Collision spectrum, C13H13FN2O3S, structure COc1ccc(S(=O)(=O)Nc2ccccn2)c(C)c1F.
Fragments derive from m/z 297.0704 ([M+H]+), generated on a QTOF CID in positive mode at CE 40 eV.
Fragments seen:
[77.040,5]  [83.031,5]  [91.055,10]  [93.046,12]  [94.054,39]  [95.030,3]  [96.038,12]  [105.035,7]  [109.046,39]  [124.033,16]  [139.056,100]  [155.051,37]  [157.008,4]  [167.063,4]  [187.067,6]  [188.075,7]  [203.019,3]  [215.062,3]  [216.071,45]  [231.094,12]
